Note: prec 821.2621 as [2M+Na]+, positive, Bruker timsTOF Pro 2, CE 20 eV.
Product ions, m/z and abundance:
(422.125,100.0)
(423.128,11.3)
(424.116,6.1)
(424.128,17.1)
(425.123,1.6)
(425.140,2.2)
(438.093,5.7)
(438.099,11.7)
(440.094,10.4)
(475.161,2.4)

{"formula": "C21H22ClN3O3", "precursor_ion": "C42H44Cl2N6NaO6+"}
